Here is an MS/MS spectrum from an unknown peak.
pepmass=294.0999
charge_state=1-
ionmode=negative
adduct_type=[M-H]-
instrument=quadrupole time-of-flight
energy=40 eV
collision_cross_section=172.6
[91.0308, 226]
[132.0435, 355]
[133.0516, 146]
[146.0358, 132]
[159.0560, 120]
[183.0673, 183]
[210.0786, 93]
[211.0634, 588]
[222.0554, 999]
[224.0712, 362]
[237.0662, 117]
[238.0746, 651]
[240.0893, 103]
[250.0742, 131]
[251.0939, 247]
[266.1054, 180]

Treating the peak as [M-H]- leaves a neutral of 294.0999 + 1.0073 = 295.1072 Da.
A 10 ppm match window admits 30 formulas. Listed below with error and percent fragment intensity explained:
C8H18F4N3O2P -0.3 ppm, 86%
C15H13N5O2 +0.9 ppm, 87%
C12H22FNO2S2 -1.4 ppm, 75%
C12H14FN5O3 -3.0 ppm, 75%
Scoring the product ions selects C15H13N5O2 (mass error +0.9 ppm, RDBE 12).
What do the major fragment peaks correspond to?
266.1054 C14H12N5O-, loss of carbon monoxide (CO)
251.0939 C14H11N4O-, loss of isocyanic acid (CHNO)
250.0742 C13H8N5O-, loss of C2H4O
240.0893 C12H10N5O-, loss of C3H2O
238.0746 C12H8N5O-, loss of C3H4O
210.0786 C11H8N5-, loss of C4H4O2
159.0560 C9H7N2O-, loss of C6H5N3O
133.0516 C6H5N4-, loss of C9H7NO2
91.0308 C5H3N2-, loss of C10H9N3O2
Portions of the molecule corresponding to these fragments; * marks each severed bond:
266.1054 *Nc1cc(Nc2ncnc3[nH]ccc23)ccc1OC(*)C
251.0939 *c1cc(Nc2ncnc3[nH]ccc23)ccc1OC(*)C
250.0742 *C(=O)Nc1cc(Nc2ncnc3[nH]ccc23)ccc1*
240.0893 *Nc1cc(Nc2ncnc3[nH]ccc23)ccc1O*
Everything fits 2-methyl-6-({7H-pyrrolo[2,3-d]pyrimidin-4-yl}amino)-3,4-dihydro-2H-1,4-benzoxazin-3-one, C15H13N5O2, SMILES CC1Oc2ccc(Nc3ncnc4[nH]ccc34)cc2NC1=O.
